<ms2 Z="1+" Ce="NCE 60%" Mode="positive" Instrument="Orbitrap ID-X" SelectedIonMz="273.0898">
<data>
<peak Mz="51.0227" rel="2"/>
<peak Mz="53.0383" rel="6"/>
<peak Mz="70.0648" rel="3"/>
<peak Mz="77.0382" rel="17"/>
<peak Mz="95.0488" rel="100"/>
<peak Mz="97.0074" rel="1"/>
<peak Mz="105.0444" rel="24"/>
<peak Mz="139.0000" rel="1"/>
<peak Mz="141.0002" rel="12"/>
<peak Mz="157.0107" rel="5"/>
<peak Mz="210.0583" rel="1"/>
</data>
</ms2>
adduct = [M+NH4]+
fragments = 141.0002 C6H5O2S+, 77.0382 C6H5+, 53.0383 C4H5+
diagnostic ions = 77.0382 = phenyl, 70.0648 = pyrrolinium (proline/pyrrolidine immonium)
formula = C11H13NO4S
class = Organic acids and derivatives / Carboxylic acids and derivatives
groups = carboxylic acid, sulfonamide, benzene ring, pyrrolidine
smiles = O=C(O)C1CCCN1S(=O)(=O)c1ccccc1
